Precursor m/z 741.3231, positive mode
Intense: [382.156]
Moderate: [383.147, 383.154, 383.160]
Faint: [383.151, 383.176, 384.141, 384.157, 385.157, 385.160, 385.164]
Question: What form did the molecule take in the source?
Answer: [2M+Na]+
Question: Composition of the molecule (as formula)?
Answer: C19H25N3O2S
Question: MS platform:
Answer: Bruker timsTOF Pro 2
Question: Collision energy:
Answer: 20 eV
Question: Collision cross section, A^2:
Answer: 262.6
